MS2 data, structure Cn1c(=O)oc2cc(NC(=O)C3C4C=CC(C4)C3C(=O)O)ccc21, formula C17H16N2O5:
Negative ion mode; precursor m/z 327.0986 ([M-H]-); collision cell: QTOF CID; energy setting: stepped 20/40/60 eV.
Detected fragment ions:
low abundance (≤ 5 %): 119.0505 [C8H7O-] 174.0423 309.0860 [C17H13N2O4-]. less abundant (5–30 %): 163.0392 [C9H7O3-] 163.0505 [C8H7N2O2-] 283.1093 [C16H15N2O3-] 327.0982 [C17H15N2O5-]. abundant (> 30 %): 148.0276 [C7H4N2O2-] 175.0150 [C8H3N2O3-] 201.0313 [C10H5N2O3-] 202.0381 [C10H6N2O3-] 217.0623 [C11H9N2O3-] 261.0515 [C12H9N2O5-].
CCS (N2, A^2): 179.1
